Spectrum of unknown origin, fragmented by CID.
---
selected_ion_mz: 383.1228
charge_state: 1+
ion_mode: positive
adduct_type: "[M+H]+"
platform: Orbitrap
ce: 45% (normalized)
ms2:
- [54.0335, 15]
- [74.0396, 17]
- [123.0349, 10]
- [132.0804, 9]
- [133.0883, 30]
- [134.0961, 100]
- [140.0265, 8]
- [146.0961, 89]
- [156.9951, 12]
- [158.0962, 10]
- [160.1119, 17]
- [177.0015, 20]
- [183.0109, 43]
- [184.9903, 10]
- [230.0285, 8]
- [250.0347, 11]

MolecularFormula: C18H20F2N2O3S
Putative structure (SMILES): CN1CCN(S(=O)(=O)c2ccccc2OC(F)F)C(c2ccccc2)C1
